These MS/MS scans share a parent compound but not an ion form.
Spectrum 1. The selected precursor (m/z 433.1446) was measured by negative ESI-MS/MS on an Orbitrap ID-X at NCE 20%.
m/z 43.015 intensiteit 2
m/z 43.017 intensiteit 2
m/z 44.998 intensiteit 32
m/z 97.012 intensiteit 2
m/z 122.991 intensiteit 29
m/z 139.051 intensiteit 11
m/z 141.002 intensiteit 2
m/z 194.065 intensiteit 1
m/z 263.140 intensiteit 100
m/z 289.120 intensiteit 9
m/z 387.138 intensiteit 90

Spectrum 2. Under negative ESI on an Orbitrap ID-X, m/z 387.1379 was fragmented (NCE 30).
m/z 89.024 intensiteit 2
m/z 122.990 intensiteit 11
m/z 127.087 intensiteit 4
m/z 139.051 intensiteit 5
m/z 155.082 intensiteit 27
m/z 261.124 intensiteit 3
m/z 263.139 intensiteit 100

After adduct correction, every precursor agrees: 388.1464 from 433.1446 as [M+HCOO]-, 388.1452 from 387.1379 as [M-H]-.
1. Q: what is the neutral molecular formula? C20H24N2O4S
2. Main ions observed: from the [M-H]- precursor, 263.139 C14H19N2O3-, 155.082 C7H11N2O2-, 139.051 C6H7N2O2-, 127.087 C6H11N2O-, 122.990 C6H3OS-
3. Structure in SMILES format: COc1ccc(C(O)CNC(=O)C2CCCN2C(=O)Cc2cccs2)cc1
